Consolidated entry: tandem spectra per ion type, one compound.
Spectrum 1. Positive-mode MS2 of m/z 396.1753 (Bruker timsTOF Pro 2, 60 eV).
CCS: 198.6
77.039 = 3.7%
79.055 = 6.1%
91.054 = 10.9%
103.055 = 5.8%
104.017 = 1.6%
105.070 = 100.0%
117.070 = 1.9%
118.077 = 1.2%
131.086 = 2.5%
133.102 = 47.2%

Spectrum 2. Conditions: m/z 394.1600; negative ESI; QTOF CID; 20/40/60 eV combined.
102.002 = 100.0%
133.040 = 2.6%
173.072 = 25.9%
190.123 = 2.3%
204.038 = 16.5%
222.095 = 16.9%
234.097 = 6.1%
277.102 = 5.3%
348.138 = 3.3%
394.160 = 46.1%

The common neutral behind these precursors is 395.1680 from 396.1753 as [M+H]+; 395.1673 from 394.1600 as [M-H]-.
Q: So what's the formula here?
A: C22H25N3O2S
Q: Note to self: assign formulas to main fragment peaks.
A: from the [M-H]- precursor, 234.097 C13H16NOS-; 222.095 C12H16NOS-; 204.038 C10H8N2OS-; 173.072 C10H9N2O-; 102.002 C3H4NOS-
Q: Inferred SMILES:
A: CCc1ccc(C(C)NC(=O)CSCc2nc(-c3ccccc3C)no2)cc1
